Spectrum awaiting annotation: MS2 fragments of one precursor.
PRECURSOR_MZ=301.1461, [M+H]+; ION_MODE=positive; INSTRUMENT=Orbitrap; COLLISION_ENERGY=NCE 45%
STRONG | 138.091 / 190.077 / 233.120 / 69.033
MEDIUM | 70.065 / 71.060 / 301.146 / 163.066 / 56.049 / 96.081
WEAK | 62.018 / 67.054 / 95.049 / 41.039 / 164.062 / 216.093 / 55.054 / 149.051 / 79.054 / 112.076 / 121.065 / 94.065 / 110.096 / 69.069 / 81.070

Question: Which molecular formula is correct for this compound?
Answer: C16H17FN4O
Question: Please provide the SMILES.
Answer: O=C(C1CC1)N1CCN(c2ncnc3ccc(F)cc23)CC1
